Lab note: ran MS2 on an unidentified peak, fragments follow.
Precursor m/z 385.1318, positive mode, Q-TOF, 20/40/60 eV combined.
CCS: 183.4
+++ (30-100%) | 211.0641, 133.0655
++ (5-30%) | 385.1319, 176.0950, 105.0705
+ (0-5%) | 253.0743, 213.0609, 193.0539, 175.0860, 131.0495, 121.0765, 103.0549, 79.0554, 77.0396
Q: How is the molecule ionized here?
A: [M+H]+
Q: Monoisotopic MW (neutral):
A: 384.1241
Q: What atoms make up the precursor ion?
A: C21H22ClN2O3+
Q: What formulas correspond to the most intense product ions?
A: 211.0641 C10H12ClN2O+, 176.0950 C10H12N2O+, 133.0655 C9H9O+, 105.0705 C8H9+, 103.0549 C8H7+
Q: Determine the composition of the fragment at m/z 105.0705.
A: C8H9+
Q: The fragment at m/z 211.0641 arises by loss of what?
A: C11H10O2
Q: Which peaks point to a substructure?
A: 77.0396 = phenyl
Q: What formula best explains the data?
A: C21H21ClN2O3
Q: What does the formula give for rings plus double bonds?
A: 12
Q: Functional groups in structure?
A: amide, lactam, benzene ring, aryl chloride
Q: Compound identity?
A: N-[2-chloro-5-(2-oxopyrrolidin-1-yl)phenyl]-2-(3,4-dihydro-2H-1-benzopyran-4-yl)acetamide
Q: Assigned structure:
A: O=C(CC1CCOc2ccccc21)Nc1cc(N2CCCC2=O)ccc1Cl
